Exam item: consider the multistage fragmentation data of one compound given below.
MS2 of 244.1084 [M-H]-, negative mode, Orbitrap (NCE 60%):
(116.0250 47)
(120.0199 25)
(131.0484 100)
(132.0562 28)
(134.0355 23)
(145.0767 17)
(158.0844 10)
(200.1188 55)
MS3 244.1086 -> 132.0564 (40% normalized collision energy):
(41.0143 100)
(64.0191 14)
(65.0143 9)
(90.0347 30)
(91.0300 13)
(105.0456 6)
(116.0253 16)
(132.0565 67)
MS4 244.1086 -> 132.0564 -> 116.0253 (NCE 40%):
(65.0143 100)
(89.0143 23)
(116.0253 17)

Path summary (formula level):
C13H14N3O2- -(C6H8O2)-> C7H6N3- -(CH4)-> C6H2N3-
1. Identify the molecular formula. C13H15N3O2
2. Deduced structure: Cc1cc(C(=O)O)c2cnn(C3CCCC3)c2n1
